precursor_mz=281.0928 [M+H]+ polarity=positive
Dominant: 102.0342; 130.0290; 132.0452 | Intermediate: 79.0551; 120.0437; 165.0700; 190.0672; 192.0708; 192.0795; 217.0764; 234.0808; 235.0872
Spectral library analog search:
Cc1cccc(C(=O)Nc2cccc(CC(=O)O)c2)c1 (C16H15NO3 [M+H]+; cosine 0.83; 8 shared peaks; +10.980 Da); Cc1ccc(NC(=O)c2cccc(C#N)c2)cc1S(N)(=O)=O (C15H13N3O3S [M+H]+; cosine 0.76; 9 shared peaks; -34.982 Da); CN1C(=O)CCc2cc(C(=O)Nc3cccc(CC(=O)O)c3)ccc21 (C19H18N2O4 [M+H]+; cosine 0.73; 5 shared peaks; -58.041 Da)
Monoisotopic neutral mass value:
280.0848
Formula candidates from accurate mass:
C8H14ClFN6O2 (+1.6 ppm), C16H12N2O3 (+2.6 ppm), C14H17O4P (-3.3 ppm), C16H12F4 (-7.1 ppm); 36 CHNOPSFCl formulas within 10 ppm
Determine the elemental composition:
C16H12N2O3
Major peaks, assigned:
235.0872 C15H11N2O+; 190.0672 C14H8N+; 132.0452 C8H6NO+; 130.0290 C8H4NO+; 102.0342 C7H4N+
What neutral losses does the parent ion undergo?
CH2O2 (formic acid (or H2O + CO)) to 235.0872
SMILES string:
C(=O)(O)Cc1cccc(NC(=O)c2cccc(C#N)c2)c1
Instrument:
Bruker timsTOF Pro 2
Energy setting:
40 eV
CCS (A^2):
229.5
